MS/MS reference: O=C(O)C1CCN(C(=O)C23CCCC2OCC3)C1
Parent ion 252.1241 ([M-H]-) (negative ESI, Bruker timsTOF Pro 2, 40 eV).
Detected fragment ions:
strong (>30%): 208.131 [C12H18NO2-] 154.088 [C8H12NO2-] 152.107 [C9H14NO-]
